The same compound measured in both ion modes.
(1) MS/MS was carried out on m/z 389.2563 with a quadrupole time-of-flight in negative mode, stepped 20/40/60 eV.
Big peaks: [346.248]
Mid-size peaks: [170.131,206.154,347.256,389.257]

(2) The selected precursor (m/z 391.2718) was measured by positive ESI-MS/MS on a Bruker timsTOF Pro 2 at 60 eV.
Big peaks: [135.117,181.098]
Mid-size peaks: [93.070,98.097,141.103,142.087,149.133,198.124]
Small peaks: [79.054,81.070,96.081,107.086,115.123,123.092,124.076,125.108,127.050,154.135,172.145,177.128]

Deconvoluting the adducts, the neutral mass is 390.2636 from 389.2563 as [M-H]-; 390.2645 from 391.2718 as [M+H]+.
- Which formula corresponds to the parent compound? C21H34N4O3
- What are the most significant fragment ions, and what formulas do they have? from the [M-H]- precursor, 347.256 C20H33N3O2-; 346.248 C20H32N3O2-; 206.154 C13H20NO-; 170.131 C8H16N3O-
- Canonical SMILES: C12(CC(=O)NCC(=O)NCC3CCCN(C(N)=O)C3)CC3CC(CC(C3)C1)C2
